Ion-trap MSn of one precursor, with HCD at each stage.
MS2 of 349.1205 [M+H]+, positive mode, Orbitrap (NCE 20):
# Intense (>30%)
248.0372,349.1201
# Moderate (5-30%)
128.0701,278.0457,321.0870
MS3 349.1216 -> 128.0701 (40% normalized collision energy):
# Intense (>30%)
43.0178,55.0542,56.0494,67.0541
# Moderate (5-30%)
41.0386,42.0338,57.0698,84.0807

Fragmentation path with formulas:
C17H21N2O4S+ -(C11H11NO2S)-> C6H10NO2+
formula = C17H20N2O4S
smiles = Cc1ccc(S(=O)(=O)n2ccc(C(=O)N3CCC(CO)C3)c2)cc1
